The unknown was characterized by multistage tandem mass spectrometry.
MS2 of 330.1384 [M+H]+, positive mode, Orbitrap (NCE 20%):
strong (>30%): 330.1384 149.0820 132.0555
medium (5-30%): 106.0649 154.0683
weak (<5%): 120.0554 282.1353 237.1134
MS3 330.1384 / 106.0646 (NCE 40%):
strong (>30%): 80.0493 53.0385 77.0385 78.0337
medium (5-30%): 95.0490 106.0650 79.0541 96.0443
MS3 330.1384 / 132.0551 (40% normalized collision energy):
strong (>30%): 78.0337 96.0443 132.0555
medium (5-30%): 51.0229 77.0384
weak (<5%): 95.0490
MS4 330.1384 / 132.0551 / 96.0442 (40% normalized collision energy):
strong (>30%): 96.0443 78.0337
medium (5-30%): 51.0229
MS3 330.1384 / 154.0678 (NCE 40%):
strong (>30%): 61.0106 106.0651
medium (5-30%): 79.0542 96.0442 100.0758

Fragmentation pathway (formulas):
C16H20N5OS+, minus C9H12N4OS gives C7H8N+
C16H20N5OS+, minus C9H14N2OS gives C7H6N3+
C16H20N5OS+, minus C8H8N4O gives C8H12NS+
formula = C16H19N5OS
smiles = CSCCC(C(=O)NCc1nnc2ccccn12)n1cccc1
